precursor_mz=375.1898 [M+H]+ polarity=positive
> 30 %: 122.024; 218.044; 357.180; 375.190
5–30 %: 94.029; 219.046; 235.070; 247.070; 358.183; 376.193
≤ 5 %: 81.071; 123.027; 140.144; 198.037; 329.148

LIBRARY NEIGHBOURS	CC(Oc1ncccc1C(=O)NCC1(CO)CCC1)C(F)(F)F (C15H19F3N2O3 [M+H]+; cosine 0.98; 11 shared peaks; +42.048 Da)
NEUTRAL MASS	374.1817
FORMULA	C18H25F3N2O3
FRAGMENTS	357.180 C18H24F3N2O2+, 247.070 C10H10F3N2O2+, 235.070 C9H10F3N2O2+, 218.044 C9H7F3NO2+, 140.144 C9H18N+
NEUTRAL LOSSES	H2O (water) to 357.180
SMILES	CC(Oc1ncccc1C(=O)NCC1(CCO)CCCCC1)C(F)(F)F
INSTRUMENT	Bruker timsTOF Pro 2
COLLISION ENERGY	20/40/60 eV combined
CCS	179.8
